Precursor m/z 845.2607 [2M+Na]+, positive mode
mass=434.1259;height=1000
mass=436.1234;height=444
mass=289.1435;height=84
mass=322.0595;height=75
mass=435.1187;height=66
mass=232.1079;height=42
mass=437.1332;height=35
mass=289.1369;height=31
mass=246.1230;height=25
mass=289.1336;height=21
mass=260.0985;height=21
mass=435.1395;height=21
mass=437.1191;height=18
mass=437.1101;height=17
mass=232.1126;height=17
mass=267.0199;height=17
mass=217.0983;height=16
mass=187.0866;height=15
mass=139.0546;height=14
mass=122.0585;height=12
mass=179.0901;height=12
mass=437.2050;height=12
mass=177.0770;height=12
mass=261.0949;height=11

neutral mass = 411.1361
formula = C19H23ClFN3O4
fragments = 232.1079 C12H14N3O2+
name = 2-(2-chloro-4-fluorophenoxy)-N-{4-[3-(propan-2-yl)-1,2,4-oxadiazol-5-yl]oxan-4-yl}propanamide
smiles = Fc1ccc(OC(C)C(=O)NC2(c3nc(C(C)C)no3)CCOCC2)c(Cl)c1
instrument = Bruker timsTOF Pro 2
collision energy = 60 eV
ccs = 283.9
